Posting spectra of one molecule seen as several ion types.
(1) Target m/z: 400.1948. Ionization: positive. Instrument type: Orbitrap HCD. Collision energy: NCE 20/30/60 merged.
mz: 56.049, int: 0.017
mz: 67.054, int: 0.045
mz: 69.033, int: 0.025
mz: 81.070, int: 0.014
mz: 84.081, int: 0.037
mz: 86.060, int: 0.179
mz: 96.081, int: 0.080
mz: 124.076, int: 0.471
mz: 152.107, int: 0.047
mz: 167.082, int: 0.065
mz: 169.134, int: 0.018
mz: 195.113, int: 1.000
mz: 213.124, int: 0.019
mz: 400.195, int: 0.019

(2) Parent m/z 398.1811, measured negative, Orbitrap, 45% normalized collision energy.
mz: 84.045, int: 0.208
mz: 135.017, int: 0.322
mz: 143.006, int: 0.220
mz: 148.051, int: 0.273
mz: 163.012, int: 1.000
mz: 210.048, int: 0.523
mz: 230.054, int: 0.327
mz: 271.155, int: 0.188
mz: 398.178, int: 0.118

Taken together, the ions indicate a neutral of 399.1875 from 400.1948 as [M+H]+; 399.1884 from 398.1811 as [M-H]-.
formula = C18H24F3N5O2
fragments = from the [M-H]- precursor, 271.155 C15H19N4O-, 230.054 C9H7F3N3O-, 210.048 C9H6F2N3O-, 148.051 C7H6N3O-
smiles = O=C(Nc1cn(CC(F)(F)F)nc1C1CC1)N1CCC(N2CCCC2=O)CC1
